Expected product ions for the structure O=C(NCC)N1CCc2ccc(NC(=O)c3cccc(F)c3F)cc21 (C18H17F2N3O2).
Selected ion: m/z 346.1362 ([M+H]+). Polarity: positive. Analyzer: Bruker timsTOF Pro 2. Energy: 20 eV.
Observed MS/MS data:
141.015 3 C7H3F2O+
162.055 6
273.083 7 C15H11F2N2O+
275.099 19 C15H13F2N2O+
301.079 100 C16H11F2N2O2+
346.137 25 C18H18F2N3O2+
